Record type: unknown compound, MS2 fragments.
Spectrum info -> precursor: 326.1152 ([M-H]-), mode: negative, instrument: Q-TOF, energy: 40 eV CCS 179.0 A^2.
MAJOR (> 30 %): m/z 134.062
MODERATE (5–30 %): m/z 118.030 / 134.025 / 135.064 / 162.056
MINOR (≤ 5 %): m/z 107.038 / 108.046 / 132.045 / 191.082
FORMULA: C17H17N3O4
SMILES: COc1ccc(CNC(=O)C(C)n2c(=O)oc3ccccc32)cn1
